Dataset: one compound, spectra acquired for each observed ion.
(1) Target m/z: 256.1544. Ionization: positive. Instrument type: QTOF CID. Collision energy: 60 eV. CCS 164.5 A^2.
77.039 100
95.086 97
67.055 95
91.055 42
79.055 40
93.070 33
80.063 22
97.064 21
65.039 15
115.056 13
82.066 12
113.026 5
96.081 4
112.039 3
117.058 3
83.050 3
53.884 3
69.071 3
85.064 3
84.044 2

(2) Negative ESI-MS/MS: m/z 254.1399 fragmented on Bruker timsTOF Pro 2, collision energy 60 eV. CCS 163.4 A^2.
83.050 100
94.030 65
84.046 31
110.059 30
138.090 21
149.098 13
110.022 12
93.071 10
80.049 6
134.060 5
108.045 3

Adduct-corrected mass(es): 255.1471 from 256.1544 as [M+H]+; 255.1472 from 254.1399 as [M-H]-.
1. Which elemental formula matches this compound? C13H21NO4
2. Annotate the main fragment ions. from the [M+H]+ precursor, 95.086 C7H11+, 93.070 C7H9+, 91.055 C7H7+, 79.055 C6H7+, 67.055 C5H7+
3. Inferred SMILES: O(C)C1(C)CC(NC(=O)C2CC2C(=O)O)C1(C)C
